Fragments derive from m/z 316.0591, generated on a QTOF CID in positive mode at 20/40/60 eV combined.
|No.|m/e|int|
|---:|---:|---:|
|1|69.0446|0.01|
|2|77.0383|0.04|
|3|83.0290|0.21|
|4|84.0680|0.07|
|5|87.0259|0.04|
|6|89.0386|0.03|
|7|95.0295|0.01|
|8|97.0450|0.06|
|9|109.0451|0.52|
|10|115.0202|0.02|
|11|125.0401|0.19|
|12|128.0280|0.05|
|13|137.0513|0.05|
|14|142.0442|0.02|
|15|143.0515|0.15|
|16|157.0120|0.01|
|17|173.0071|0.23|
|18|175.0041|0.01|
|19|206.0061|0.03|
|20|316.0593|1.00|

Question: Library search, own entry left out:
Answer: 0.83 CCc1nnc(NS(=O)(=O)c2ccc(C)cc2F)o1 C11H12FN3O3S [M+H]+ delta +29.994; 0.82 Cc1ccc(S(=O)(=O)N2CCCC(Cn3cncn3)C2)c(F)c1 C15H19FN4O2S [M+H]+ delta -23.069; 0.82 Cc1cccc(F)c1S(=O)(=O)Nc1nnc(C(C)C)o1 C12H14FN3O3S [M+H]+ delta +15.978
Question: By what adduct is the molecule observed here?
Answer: [M+H]+
Question: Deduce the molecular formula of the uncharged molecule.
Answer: C12H14FN3O2S2
Question: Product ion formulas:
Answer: 173.0071 C7H6FO2S+, 109.0451 C7H6F+, 97.0450 C6H6F+
Question: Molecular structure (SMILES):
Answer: Cc1ccc(S(=O)(=O)Nc2nnc(C(C)C)s2)c(F)c1
